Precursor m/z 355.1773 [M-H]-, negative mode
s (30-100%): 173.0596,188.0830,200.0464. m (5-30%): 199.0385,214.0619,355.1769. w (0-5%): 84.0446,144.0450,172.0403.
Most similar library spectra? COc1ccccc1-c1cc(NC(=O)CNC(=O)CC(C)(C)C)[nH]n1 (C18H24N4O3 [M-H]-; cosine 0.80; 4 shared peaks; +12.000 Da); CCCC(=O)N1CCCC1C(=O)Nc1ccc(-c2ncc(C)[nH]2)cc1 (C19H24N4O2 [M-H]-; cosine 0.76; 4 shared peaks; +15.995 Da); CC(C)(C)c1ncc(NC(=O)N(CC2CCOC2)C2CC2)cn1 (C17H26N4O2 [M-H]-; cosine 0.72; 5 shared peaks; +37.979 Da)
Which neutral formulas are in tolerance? C19H24N4O3 (-0.7 ppm), C18H28O7 (+3.0 ppm), C16H27F3O5 (+9.9 ppm); 51 CHNOPSFCl formulas within 10 ppm
Which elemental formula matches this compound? C19H24N4O3
Can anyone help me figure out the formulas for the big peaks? 214.0619 C11H8N3O2-; 200.0464 C10H6N3O2-; 188.0830 C10H10N3O-; 84.0446 C4H6NO-
Structural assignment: COc1ccccc1-c1cc(NC(=O)C(C(C)C)N2CCCC2=O)n[nH]1
Instrument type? Bruker timsTOF Pro 2
Which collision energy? 40 eV
Collision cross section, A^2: 194.1
